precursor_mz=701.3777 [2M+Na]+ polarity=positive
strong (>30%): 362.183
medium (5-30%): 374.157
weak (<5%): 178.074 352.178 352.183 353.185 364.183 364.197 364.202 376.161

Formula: C20H25N3O2
Precursor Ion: C40H50N6NaO4+
Fragments: 362.183 C20H25N3NaO2+
Instrument: Bruker timsTOF Pro 2
Collision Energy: 20/40/60 eV combined
Ccs: 259.1
